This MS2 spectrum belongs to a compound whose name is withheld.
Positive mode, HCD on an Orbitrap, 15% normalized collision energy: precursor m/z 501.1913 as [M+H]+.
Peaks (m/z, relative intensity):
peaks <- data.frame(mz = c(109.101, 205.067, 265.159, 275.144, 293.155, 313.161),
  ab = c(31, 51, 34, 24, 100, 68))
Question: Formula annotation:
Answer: C25H31F3O5S
Question: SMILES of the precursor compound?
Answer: CCC(=O)OC1(C(=O)SCF)C(C)CC2C3CC(F)C4=CC(=O)C=CC4(C)C3(F)C(O)CC21C
Question: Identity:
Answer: Fluticasone propionate
